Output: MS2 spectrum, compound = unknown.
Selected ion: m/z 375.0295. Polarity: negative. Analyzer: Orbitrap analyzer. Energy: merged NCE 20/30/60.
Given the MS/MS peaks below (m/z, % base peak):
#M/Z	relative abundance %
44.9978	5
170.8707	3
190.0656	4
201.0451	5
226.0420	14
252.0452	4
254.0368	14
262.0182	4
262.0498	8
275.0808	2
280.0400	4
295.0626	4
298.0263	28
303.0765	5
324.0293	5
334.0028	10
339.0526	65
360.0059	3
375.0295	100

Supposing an [M-H]- ion, M works out to 375.0295 + 1.0073 = 376.0368 Da.
100 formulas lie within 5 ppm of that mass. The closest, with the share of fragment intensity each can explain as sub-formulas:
C12H15Cl2N6O2P -0.9 ppm, 94%
C9H18ClN4O6PS -1.4 ppm, 91%
C16H10ClFN4O4 -1.8 ppm, 95%
C10H18Cl2N4O5S -1.9 ppm, 86%
C18H14Cl2N2O3 -3.6 ppm, 96%
Tie-break: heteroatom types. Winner C18H14Cl2N2O3 (-3.6 ppm, RDBE 12); runner-up C16H10ClFN4O4 needs more element kinds.
Assigned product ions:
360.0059 C17H10Cl2N2O3-, loss of a methyl radical (CH3)
339.0526 C18H12ClN2O3-, loss of hydrogen chloride (ClH)
324.0293 C17H9ClN2O3-, loss of CH4Cl
303.0765 C18H11N2O3-, loss of Cl2H2
295.0626 C17H12ClN2O-, loss of CHClO2
280.0400 C16H9ClN2O-, loss of C2H4ClO2
44.9978 CHO2-, loss of C17H12Cl2N2O
Candidate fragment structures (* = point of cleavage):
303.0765 *c1cc(-c2c(C)noc2C)cc(*)c1Nc1ccccc1C(=O)O
Any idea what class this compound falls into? Benzoic acids and derivatives
Everything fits FB23, C18H14Cl2N2O3, SMILES Cc1noc(C)c1-c1cc(Cl)c(Nc2ccccc2C(=O)O)c(Cl)c1.
